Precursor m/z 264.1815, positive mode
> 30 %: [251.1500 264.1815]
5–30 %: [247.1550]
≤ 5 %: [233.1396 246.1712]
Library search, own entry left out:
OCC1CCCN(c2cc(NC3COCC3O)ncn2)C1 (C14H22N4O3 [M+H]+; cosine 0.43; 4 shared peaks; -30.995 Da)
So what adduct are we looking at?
[M+H]+
Neutral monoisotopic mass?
263.1746
Formulas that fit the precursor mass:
C13H29NS2 (+0.3 ppm), C13H21N5O (-1.5 ppm), C12H25NO5 (+3.6 ppm)
Elemental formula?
C13H21N5O
What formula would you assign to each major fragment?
247.1550 C13H19N4O+; 233.1396 C12H17N4O+
Assigned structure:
NCCC1CCN(c2ccc(C(=O)NC)nn2)CC1
Which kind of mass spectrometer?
Orbitrap ID-X
Collision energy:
NCE 20
